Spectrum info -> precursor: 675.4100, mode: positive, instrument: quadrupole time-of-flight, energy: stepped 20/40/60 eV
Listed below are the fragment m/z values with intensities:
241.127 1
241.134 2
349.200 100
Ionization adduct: [2M+Na]+. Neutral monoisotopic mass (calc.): 326.2107. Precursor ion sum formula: C38H52N8NaO2+. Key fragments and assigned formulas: 349.200 C19H26N4NaO+. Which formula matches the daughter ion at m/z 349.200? C19H26N4NaO+. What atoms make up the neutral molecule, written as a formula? C19H26N4O. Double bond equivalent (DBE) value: 9. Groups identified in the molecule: amide, tertiary amine, benzene ring, pyrazole. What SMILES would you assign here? CCN(CC)C(=O)C(c1ccccc1)N1CC(n2cc(C)cn2)C1.
